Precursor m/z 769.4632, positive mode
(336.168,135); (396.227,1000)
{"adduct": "[2M+Na]+", "formula": "C21H31N3O3", "precursor_ion": "C42H62N6NaO6+", "fragments": "396.227 C21H31N3NaO3+; 336.168 C18H23N3NaO2+", "rdbe": "8", "smiles": "CCCOC1(CNC(=O)C2CCCN2C(=O)c2ccccn2)CCCCC1", "name": "(2S)-N-[(1-propoxycyclohexyl)methyl]-1-(pyridine-2-carbonyl)pyrrolidine-2-carboxamide", "instrument": "Bruker timsTOF Pro 2", "collision_energy": "60 eV", "ccs": "273.0"}
